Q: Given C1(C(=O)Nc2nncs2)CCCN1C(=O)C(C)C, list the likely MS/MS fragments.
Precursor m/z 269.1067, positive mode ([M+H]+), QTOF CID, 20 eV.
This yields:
strong (>30%): 140.1076 168.1027
medium (5-30%): 70.0661
